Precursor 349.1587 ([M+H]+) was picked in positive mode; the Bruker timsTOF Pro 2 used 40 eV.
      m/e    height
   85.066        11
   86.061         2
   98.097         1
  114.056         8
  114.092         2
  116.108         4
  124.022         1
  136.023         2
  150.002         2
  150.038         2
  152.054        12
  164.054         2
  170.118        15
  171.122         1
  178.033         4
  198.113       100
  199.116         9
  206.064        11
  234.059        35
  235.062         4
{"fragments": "234.059 C12H12NO2S+; 206.064 C11H12NOS+; 198.113 C10H16NO3+; 178.033 C9H8NOS+; 170.118 C9H16NO2+; 152.054 C8H10NS+; 114.056 C5H8NO2+; 85.066 C5H9O+", "formula": "C18H24N2O3S", "name": "4-(3,4-dihydro-2H-1,4-benzothiazin-4-yl)-N-methyl-4-oxo-N-[(oxolan-2-yl)methyl]butanamide", "smiles": "CN(CC1CCCO1)C(=O)CCC(=O)N1CCSc2ccccc21"}
